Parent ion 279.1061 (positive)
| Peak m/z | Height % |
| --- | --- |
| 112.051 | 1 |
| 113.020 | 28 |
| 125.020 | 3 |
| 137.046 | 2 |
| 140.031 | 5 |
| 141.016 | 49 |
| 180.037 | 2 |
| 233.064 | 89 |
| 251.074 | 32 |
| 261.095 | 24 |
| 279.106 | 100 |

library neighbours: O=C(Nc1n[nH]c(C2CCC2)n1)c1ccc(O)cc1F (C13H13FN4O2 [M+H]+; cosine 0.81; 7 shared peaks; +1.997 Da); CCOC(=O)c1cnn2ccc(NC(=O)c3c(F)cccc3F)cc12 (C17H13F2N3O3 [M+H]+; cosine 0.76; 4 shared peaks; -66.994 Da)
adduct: [M+H]+
candidate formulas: C10H13F3N4O2 (-0.9 ppm), C13H12F2N4O (+3.3 ppm), C16H11FN4 (+7.4 ppm); 27 CHNOPSFCl formulas within 10 ppm
formula: C13H12F2N4O
smiles: [nH]1nc(NC(=O)c2cc(F)ccc2F)nc1C1CCC1
name: N-(5-cyclobutyl-1H-1,2,4-triazol-3-yl)-2,5-difluorobenzamide
instrument: Bruker timsTOF Pro 2
collision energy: 20/40/60 eV combined
